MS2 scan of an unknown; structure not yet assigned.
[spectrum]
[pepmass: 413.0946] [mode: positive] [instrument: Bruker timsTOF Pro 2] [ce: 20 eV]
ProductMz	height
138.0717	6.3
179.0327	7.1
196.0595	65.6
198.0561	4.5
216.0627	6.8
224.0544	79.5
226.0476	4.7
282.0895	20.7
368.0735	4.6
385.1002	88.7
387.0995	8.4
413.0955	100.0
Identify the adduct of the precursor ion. [M+H]+
What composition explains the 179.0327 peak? C10H8FS+
What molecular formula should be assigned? C19H16F4N2O2S
Give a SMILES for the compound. c1ccc(CC2SCC(C(=O)Nc3cccc(C(F)(F)F)c3)NC2=O)c(F)c1
